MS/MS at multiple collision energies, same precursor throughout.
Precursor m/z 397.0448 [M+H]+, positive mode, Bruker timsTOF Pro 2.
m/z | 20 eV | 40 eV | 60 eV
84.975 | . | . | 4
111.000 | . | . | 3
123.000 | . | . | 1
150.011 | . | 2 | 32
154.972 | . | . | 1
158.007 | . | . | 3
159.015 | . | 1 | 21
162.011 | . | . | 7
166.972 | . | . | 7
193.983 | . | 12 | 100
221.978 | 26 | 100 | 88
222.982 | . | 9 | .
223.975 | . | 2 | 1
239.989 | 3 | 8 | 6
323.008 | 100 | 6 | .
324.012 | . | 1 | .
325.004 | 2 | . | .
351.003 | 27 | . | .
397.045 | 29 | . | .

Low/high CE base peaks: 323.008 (C14H12ClN2OS2+) / 193.983 (C9H5ClNS+).
Deduce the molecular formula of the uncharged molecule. C17H17ClN2O3S2
Structure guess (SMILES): CCOC(=O)C1CSCCN1C(=O)c1csc(-c2ccccc2Cl)n1
